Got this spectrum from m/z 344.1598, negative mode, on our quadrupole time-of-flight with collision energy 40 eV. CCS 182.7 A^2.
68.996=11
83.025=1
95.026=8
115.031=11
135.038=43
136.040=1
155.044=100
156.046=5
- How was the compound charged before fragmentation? [M-H]-
- Formulas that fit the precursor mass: C16H22F3N3O2 (+1.9 ppm), C12H24N7O3P (-2.2 ppm), C14H19N9O2 (+2.6 ppm), C13H24ClN7O2 (-2.7 ppm), C15H24FN3O5 (-8.5 ppm); 48 CHNOPSFCl formulas within 10 ppm
- Formula: C16H22F3N3O2
- Fragment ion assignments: 155.044 C4H6F3N2O-, 135.038 C4H5F2N2O-, 115.031 C4H4FN2O-, 95.026 C4H3N2O-, 68.996 CF3-
- Inferred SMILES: Cc1cccc(C(C)(C)CNC(=O)NCC(=O)NCC(F)(F)F)c1
